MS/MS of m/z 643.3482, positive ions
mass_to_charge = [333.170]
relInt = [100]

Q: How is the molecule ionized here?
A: [2M+Na]+
Q: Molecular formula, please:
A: C18H22N4O
Q: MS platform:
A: Bruker timsTOF Pro 2
Q: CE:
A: 60 eV
Q: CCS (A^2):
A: 254.2
